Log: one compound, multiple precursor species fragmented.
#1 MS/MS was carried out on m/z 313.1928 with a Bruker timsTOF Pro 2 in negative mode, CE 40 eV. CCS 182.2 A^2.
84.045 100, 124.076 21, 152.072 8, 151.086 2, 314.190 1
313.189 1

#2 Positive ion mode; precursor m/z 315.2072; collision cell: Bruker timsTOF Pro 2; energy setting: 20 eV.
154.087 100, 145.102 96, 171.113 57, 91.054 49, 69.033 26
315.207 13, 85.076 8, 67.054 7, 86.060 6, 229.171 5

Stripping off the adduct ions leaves 314.2001 from 313.1928 as [M-H]-, 314.1999 from 315.2072 as [M+H]+.
What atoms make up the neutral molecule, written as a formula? C19H26N2O2
Assigned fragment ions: from the [M+H]+ precursor, 171.113 C8H15N2O2+; 154.087 C8H12NO2+; 145.102 C11H13+; 91.054 C7H7+; 69.033 C4H5O+
Putative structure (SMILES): O=C(CCCNC(=O)C1CC1)NC(c1ccccc1)C1CCC1
